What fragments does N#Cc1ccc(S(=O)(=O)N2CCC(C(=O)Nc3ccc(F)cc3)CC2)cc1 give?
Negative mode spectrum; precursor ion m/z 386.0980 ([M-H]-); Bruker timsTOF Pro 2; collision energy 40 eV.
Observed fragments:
102.0350 (252, C7H4N-), 110.0412 (64, C6H5FN-), 117.0459 (999), 118.0301 (264, C7H4NO-), 165.9967 (159, C7H4NO2S-), 181.0077 (847, C7H5N2O2S-), 183.0063 (22)
